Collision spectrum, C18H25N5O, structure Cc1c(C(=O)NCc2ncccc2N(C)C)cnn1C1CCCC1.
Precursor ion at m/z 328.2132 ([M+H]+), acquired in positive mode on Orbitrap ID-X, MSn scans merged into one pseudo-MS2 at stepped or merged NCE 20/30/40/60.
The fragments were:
strong (>30%): 65.0385 109.0395 [C5H5N2O+] 135.0915 [C8H11N2+] 177.1022 [C10H13N2O+]
medium (5-30%): 92.0494 [C6H6N+] 110.0599 123.0915 [C7H11N2+] 328.2131 [C18H26N5O+]
